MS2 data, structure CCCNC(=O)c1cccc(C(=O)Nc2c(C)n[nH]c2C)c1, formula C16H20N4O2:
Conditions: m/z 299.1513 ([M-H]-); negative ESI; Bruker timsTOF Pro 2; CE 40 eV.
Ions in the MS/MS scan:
ProductMz	Rel. Int.
77.040	79
120.043	21
122.037	44
132.045	103
136.052	999
162.093	176
199.076	38
214.102	52
299.154	38
